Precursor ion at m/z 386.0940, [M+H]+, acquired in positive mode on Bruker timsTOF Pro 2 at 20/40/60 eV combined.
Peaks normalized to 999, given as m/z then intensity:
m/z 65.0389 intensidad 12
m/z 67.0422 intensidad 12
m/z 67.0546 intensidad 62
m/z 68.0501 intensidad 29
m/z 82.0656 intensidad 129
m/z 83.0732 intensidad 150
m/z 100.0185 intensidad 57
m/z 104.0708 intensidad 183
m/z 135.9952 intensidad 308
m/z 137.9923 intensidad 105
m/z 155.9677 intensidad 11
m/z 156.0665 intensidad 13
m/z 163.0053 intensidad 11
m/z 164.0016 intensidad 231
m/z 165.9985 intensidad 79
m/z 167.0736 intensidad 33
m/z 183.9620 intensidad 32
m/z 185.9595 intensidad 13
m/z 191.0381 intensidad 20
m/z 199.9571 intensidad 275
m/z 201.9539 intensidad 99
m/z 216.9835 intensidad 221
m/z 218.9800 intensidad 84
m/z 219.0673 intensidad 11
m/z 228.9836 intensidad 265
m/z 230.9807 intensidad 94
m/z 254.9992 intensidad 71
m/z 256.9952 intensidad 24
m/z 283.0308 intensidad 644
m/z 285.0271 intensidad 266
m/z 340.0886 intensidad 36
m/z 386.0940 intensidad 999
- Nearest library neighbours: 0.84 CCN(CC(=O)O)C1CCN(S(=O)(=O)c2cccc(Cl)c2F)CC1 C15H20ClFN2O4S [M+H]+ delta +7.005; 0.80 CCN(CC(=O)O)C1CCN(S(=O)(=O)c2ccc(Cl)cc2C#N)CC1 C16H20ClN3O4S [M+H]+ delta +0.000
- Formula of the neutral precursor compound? C16H20ClN3O4S
- Composition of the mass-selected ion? C16H21ClN3O4S+
- What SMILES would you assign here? CCN(CC(=O)O)C1CCN(S(=O)(=O)c2cc(Cl)ccc2C#N)CC1
- Record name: 2-{[1-(5-chloro-2-cyanobenzenesulfonyl)piperidin-4-yl](ethyl)amino}acetic acid
